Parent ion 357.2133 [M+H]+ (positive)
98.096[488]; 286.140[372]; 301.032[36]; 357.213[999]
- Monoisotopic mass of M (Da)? 356.2064
- Neutral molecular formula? C22H26F2N2
- What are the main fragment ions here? 286.140 C18H18F2N+; 98.096 C6H12N+
- What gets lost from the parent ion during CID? C4H9N (pyrrolidine) to 286.140
- Inferred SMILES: Fc1ccc(C2CCCN(CCN3CCCC3)c3cc(F)ccc32)cc1
- Instrument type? Orbitrap ID-X
- Energy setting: NCE 20%
